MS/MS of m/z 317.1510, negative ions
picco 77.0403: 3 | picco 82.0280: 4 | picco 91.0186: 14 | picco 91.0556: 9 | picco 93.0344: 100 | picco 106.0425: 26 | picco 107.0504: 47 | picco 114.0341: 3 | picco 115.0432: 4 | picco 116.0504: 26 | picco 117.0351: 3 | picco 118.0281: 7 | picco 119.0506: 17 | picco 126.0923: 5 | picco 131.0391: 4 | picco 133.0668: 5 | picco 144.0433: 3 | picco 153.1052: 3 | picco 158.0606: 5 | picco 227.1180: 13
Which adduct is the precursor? [M-H]-. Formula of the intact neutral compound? C17H22N2O4. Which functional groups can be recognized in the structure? carboxylic acid; amide; tertiary amine; benzene ring; piperidine. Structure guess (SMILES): O=C(O)c1cccc2c1OCCN(CC(=O)N1CCCCC1)C2. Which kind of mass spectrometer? Bruker timsTOF Pro 2. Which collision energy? 60 eV. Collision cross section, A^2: 180.7.
